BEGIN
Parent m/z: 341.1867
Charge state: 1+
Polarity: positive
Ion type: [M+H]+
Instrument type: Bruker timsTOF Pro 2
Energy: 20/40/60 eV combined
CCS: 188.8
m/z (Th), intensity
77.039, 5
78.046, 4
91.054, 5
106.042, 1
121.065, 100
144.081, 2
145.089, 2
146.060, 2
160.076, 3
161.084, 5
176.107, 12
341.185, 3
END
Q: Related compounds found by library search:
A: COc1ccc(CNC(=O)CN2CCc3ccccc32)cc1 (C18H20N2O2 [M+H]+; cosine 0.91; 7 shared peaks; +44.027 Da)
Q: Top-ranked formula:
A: C20H24N2O3
Q: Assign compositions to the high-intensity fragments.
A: 176.107 C11H14NO+, 161.084 C10H11NO+, 121.065 C8H9O+
Q: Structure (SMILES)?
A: COc1ccc2c(c1NCC(=O)NCc1ccc(OC)cc1)CCC2
